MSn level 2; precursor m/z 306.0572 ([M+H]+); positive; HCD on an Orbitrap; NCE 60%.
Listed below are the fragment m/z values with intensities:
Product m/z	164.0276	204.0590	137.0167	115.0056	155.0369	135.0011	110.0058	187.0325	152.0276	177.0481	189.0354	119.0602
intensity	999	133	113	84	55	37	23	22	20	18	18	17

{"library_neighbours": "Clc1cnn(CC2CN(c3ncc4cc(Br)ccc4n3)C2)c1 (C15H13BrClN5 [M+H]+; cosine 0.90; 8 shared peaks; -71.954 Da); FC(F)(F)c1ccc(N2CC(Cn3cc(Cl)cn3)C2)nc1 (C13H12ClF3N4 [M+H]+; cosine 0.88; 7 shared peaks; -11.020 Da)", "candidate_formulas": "C8H17FNO6PS (+0.3 ppm), C13H12ClN5S (-0.9 ppm), C11H8FN7OS (+1.4 ppm), C10H13ClFN5OS (-4.6 ppm), C8H6F3N7O3 (+4.9 ppm); 34 CHNOPSFCl formulas within 5 ppm", "formula": "C13H12ClN5S", "smiles": "Clc1cnn(CC2CN(c3ncnc4ccsc34)C2)c1", "name": "4-chloro-1-[(1-{thieno[3,2-d]pyrimidin-4-yl}azetidin-3-yl)methyl]-1H-pyrazole"}
